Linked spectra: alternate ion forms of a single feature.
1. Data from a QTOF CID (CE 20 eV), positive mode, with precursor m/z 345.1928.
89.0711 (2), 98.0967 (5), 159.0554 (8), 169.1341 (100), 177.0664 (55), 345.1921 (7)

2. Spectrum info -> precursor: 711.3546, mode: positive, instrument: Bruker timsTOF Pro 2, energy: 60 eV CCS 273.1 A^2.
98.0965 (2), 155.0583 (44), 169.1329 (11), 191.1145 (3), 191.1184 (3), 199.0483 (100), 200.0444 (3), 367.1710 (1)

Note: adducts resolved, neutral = 344.1855 from 345.1928 as [M+H]+; 344.1827 from 711.3546 as [2M+Na]+.
Provide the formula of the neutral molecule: C18H24N4O3. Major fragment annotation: from the [2M+Na]+ precursor, 199.0483 C9H8N2NaO2+; 191.1184 C11H15N2O+; 169.1329 C9H17N2O+; 155.0583 C8H8N2Na+. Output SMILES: CCNC(=O)NC1CCC(OC(=O)c2cn3ccc(C)cc3n2)CC1.
